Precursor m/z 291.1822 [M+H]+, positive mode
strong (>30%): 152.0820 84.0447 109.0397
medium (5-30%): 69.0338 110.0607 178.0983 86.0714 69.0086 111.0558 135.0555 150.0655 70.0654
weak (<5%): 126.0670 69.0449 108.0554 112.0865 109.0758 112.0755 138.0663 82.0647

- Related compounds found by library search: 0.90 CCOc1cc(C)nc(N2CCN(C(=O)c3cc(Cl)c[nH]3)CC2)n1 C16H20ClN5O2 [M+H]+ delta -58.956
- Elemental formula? C15H22N4O2
- what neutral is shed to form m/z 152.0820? C8H13NO
- Assigned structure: CCOc1cc(C)nc(N2CCN(C(=O)C3CC3)CC2)n1
- MS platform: Bruker timsTOF Pro 2
- Energy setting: 60 eV
- Collision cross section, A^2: 170.5
